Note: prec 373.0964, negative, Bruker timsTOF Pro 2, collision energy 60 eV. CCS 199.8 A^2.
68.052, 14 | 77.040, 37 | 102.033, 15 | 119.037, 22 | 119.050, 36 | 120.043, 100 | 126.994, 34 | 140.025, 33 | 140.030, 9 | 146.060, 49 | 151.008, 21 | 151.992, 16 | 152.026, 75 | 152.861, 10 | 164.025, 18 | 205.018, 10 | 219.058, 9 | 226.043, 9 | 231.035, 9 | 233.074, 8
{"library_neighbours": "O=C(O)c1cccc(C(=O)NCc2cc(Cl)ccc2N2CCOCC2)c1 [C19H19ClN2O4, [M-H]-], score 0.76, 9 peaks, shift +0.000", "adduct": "[M-H]-", "neutral_mass": "374.1033", "candidate_formulas": "C19H19ClN2O4 (+0.9 ppm), C20H20ClFN2S (+4.5 ppm), C15H23ClN4OS2 (+9.3 ppm); 145 CHNOPSFCl formulas within 10 ppm", "formula": "C19H19ClN2O4", "fragments": "152.026 C8H7ClN-, 151.008 C7H4ClN2-, 146.060 C9H8NO-, 119.050 C8H7O-, 77.040 C6H5-", "smiles": "O=C(O)c1ccc(C(=O)NCc2cc(Cl)ccc2N2CCOCC2)cc1"}
